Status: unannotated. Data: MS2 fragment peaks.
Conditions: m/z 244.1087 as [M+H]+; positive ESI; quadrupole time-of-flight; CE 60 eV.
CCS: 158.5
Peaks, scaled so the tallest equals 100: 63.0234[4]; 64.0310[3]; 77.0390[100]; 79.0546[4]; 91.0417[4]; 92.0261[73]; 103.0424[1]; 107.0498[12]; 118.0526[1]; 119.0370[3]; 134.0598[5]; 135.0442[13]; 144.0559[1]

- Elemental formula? C13H13N3O2
- Structure, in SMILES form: CCNc1oc(-c2ccc(OC)cc2)nc1C#N
